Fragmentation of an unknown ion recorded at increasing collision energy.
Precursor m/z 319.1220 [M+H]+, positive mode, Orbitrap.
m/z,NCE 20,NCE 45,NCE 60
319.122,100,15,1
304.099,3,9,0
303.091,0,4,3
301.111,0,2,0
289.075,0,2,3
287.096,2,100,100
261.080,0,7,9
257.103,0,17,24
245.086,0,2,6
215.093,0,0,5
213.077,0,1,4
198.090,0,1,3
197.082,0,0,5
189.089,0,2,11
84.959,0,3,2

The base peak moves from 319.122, C15H19N4O2S+, at the lowest energy to 287.096, C14H15N4OS+, at the highest.
- Deduce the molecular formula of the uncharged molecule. C15H18N4O2S
- Compound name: N-(4-methoxy-3-{[5-methyl-2-(methylsulfanyl)pyrimidin-4-yl]amino}phenyl)acetamide
- Structure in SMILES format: COc1ccc(NC(C)=O)cc1Nc1nc(SC)ncc1C
